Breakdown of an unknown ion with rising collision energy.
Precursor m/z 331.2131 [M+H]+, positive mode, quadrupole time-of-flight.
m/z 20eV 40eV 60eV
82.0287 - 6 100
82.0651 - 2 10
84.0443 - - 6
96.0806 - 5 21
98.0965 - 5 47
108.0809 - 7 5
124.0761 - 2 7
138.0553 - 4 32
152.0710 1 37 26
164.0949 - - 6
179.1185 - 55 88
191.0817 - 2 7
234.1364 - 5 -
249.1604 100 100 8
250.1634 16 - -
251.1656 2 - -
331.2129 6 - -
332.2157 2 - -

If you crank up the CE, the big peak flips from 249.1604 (C14H21N2O2+) to 82.0287 (C4H4NO+).
Q: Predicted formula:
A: C18H26N4O2
Q: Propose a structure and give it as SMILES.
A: c1(C(C)C)onc(C)c1C(=O)N1CCCCC1Cn1cc(C)cn1
Q: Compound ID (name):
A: 2-[(4-methyl-1H-pyrazol-1-yl)methyl]-1-[3-methyl-5-(propan-2-yl)-1,2-oxazole-4-carbonyl]piperidine
